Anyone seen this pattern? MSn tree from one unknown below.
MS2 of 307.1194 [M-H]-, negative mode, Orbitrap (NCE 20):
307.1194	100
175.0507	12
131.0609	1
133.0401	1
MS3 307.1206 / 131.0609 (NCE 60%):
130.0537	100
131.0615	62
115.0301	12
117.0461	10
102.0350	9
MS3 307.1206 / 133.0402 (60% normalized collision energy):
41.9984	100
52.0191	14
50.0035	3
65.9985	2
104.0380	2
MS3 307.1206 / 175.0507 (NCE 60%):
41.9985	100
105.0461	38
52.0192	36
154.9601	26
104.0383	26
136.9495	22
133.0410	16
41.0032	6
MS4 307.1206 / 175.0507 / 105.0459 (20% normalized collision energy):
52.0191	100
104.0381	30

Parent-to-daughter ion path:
C17H15N4O2-, minus C9H8N2O2 gives C8H7N2-
C17H15N4O2-, minus C10H10N2O gives C7H5N2O-
C17H15N4O2-, minus C8H8N2 gives C9H7N2O2-, minus C3H2O2 gives C6H5N2-
Formula	C17H16N4O2
Smiles	CC(=O)Nc1ccc(NC(=O)c2cccc3ncn(C)c23)cc1
